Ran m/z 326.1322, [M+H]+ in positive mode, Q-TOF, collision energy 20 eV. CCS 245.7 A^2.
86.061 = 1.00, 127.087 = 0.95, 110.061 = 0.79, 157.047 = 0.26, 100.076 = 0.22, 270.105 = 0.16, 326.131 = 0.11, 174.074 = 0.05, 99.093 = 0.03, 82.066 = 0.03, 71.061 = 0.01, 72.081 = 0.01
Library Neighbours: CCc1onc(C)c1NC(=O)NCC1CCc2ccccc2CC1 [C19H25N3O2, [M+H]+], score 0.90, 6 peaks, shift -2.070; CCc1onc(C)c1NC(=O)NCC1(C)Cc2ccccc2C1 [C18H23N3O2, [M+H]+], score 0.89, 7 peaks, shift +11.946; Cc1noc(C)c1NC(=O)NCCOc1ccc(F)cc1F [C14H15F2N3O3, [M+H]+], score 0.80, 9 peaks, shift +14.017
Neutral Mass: 325.1238
Formula: C15H17F2N3O3
Smiles: CCc1onc(C)c1NC(=O)NCCc1c(F)cc(O)cc1F
